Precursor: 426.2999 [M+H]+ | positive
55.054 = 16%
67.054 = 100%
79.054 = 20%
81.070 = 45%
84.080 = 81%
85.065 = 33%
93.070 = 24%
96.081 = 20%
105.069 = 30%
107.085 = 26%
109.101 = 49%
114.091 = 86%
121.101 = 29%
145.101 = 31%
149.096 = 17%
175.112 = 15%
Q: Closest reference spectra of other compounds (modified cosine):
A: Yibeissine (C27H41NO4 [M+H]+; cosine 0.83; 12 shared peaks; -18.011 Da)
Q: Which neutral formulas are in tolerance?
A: C25H41F2NS (-0.4 ppm), C19H43N3O5S (+0.7 ppm), C27H39NO3 (-0.9 ppm), C18H41FN5O3P (-1.1 ppm); 19 CHNOPSFCl formulas within 5 ppm
Q: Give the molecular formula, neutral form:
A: C27H39NO3
Q: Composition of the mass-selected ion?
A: C27H40NO3+
Q: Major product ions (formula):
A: 114.091 C6H12NO+; 109.101 C8H13+; 84.080 C5H10N+; 81.070 C6H9+; 67.054 C5H7+
Q: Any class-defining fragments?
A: 84.080 = tetrahydropyridinium (piperidine type)
Q: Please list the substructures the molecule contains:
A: ketone; alcohol; secondary amine; piperidine
Q: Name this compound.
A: Jervine
Q: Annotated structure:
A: CC1=C2C(=O)C3C(CC=C4CC(O)CCC43C)C2CCC12OC1CC(C)CNC1C2C
Q: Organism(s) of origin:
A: Veratrum album, Veratrum dahuricum, Veratrum viride and 7 more
Q: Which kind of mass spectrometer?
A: Orbitrap ID-X
Q: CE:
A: NCE 60%
